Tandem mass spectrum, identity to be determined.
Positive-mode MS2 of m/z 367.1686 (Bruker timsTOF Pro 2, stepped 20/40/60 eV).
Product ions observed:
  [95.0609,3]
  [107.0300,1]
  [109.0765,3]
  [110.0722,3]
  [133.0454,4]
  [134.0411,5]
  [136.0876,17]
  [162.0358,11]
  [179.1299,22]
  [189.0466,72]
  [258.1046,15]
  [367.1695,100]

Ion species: [M+H]+. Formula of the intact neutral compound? C19H19FN6O. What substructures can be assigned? amide; benzene ring; piperazine; pyrazole; pyrimidine; aryl fluoride. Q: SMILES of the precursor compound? Cc1nccc(N2CCN(C(=O)c3c[nH]nc3-c3ccccc3F)CC2)n1.
